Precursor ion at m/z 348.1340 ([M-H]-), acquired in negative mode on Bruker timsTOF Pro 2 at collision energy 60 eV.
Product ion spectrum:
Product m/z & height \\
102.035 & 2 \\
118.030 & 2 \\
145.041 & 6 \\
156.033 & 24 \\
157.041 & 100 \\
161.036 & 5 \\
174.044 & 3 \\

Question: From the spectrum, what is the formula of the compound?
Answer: C20H19N3O3
Question: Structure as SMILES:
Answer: c1cccc2c(=O)n(CC(=O)N3Cc4ccccc4CC3C)c(=O)[nH]c12
